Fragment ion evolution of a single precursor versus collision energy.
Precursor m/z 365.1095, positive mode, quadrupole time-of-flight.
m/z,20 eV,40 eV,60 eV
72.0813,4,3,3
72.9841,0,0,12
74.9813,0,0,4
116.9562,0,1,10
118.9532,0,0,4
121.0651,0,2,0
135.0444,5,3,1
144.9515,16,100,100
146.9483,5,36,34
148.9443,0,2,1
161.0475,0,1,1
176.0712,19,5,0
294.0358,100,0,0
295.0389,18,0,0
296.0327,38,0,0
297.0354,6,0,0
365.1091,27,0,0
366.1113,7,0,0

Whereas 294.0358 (C14H13ClNO2S+) is the most intense fragment under gentle conditions, 144.9515 (C5H2ClOS+) prevails under harsh ones.
By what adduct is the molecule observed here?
[M+H]+
Interpreted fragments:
294.0358 C14H13ClNO2S+, 176.0712 C10H10NO2+, 144.9515 C5H2ClOS+, 116.9562 C4H2ClS+
Which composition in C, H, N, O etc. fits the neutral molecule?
C18H21ClN2O2S
Propose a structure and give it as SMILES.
COc1ccccc1C(CNC(=O)c1ccc(Cl)s1)N1CCCC1
